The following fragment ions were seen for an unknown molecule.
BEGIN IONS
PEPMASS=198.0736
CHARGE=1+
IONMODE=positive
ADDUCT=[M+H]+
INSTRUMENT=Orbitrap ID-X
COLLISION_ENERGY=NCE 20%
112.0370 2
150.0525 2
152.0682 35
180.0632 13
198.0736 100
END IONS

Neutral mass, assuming [M+H]+: 198.0736 - 1.0073 = 197.0663 Da.
Note: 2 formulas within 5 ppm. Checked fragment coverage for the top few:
C7H10F3NO2 -0.2 ppm, 100%
C5H15N3OS2 +3.4 ppm, 0%
Second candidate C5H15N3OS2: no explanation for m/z 152.0682. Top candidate C7H10F3NO2: C6H9F3N+.
Best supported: C7H10F3NO2, mass error -0.2 ppm, RDBE 2.
Which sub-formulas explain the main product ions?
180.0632 C7H9F3NO+, loss of water (H2O)
152.0682 C6H9F3N+, loss of formic acid (or H2O + CO) (CH2O2)
Fragment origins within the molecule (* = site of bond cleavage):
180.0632 *C(=O)C1CCN(CC(F)(F)F)C1
152.0682 *C1CCN(CC(F)(F)F)C1
This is 1-(2,2,2-trifluoroethyl)pyrrolidine-3-carboxylic acid (C7H10F3NO2): O=C(O)C1CCN(CC(F)(F)F)C1
